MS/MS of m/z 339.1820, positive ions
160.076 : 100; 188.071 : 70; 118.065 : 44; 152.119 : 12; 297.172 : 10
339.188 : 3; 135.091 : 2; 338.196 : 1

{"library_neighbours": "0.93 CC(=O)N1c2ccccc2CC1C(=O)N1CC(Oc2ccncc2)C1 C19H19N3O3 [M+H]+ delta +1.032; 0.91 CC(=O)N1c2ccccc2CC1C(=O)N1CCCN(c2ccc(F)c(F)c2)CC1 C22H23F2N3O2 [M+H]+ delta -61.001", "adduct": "[M+H]+", "candidate_formulas": "C19H22N4O2 (+1.3 ppm), C11H23F5N4O2 (+1.8 ppm), C16H28F2O3S (+5.9 ppm), C13H27ClN4O4 (+7.8 ppm); 39 CHNOPSFCl formulas within 10 ppm", "formula": "C19H22N4O2", "fragments": "297.172 C17H21N4O+, 188.071 C11H10NO2+, 160.076 C10H10NO+, 152.119 C8H14N3+, 118.065 C8H8N+", "neutral_losses": "C2H2O (ketene) to 297.172", "smiles": "CC(=O)N1c2ccccc2CC1C(=O)N1CCCC1c1cnn(C)c1", "name": "1-[(2S)-2-[2-(1-methyl-1H-pyrazol-4-yl)pyrrolidine-1-carbonyl]-2,3-dihydro-1H-indol-1-yl]ethan-1-one", "instrument": "Bruker timsTOF Pro 2", "collision_energy": "20 eV", "ccs": "180.2"}
